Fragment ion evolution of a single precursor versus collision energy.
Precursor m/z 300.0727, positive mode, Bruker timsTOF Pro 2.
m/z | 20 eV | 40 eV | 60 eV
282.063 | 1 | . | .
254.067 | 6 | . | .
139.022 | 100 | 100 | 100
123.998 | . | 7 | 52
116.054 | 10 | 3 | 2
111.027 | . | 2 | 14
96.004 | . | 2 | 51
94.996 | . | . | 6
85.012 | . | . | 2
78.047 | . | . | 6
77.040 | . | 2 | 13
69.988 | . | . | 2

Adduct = [M+H]+
Formula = C13H17NO3S2
Smiles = CCc1ccc(C(=O)NC2(C(=O)O)CCSCC2)s1
